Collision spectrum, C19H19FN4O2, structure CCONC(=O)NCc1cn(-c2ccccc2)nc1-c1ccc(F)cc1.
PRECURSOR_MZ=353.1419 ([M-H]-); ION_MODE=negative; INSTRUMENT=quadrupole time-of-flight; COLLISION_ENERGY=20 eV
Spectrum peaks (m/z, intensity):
mz 116.050 intens 121, mz 237.083 intens 223, mz 266.105 intens 99, mz 266.110 intens 185, mz 292.087 intens 1000
mz 325.118 intens 51, mz 353.142 intens 145
CCS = 192.5
